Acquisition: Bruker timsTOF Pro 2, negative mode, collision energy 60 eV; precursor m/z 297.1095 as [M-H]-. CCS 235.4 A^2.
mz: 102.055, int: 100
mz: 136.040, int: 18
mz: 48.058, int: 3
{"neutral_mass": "298.1165", "candidate_formulas": "C13H18N2O6 (+1.0 ppm), C10H19FN2O7 (-2.9 ppm), C16H17F3O2 (-4.3 ppm); 38 CHNOPSFCl formulas within 10 ppm", "formula": "C13H18N2O6", "smiles": "c1(C(=O)OC)cc(CNC(=O)N(C)CCC(=O)O)oc1C", "name": "3-[({[4-(methoxycarbonyl)-5-methylfuran-2-yl]methyl}carbamoyl)(methyl)amino]propanoic acid"}
